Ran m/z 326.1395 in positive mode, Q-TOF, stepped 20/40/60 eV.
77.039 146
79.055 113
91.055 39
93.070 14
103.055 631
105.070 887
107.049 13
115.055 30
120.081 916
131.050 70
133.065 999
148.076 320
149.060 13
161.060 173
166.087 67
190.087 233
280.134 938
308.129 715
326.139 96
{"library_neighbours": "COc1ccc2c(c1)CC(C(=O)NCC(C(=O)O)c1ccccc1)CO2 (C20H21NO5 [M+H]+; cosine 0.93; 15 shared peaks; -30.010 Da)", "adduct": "[M+H]+", "candidate_formulas": "C14H22F3NO2S (-0.3 ppm), C19H19NO4 (+2.5 ppm), C11H20F5NO4 (+3.0 ppm), C9H17F6N5O (-4.6 ppm), C9H20ClF4N5O (+9.1 ppm); 44 CHNOPSFCl formulas within 10 ppm", "formula": "C19H19NO4", "precursor_ion": "C19H20NO4+", "fragments": "308.129 C19H18NO3+, 280.134 C18H18NO2+, 133.065 C9H9O+, 120.081 C8H10N+, 105.070 C8H9+", "diagnostic_ions": "77.039 = phenyl", "smiles": "O=C(NCC(C(=O)O)c1ccccc1)C1COc2ccccc2C1"}
